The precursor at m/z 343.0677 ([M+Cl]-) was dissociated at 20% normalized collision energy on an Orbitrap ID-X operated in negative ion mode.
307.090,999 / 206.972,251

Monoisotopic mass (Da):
308.0983
Formula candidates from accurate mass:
C18H16N2OS (-0.1 ppm), C12H15F3N2O4 (-0.3 ppm), C15H14F2N2O3 (+3.4 ppm); 25 CHNOPSFCl formulas within 5 ppm
MolecularFormula:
C18H16N2OS
Major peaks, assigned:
307.090 C18H15N2OS-
Losses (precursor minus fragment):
ClH (hydrogen chloride) to 307.090
SMILES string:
c1cc(-c2ccccc2)ccc1NC(=S)NCc1ccco1
